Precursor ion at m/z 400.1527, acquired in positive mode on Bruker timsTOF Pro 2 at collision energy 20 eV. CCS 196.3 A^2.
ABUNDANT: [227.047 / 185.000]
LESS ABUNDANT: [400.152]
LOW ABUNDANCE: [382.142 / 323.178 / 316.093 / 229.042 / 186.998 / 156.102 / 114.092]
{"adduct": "[M+H]+", "formula": "C19H26ClNO6", "fragments": "227.047 C11H12ClO3+, 185.000 C8H6ClO3+", "smiles": "COc1cc(C(=O)N(CCC(=O)O)C2CCOCC2)cc(Cl)c1OC(C)C"}
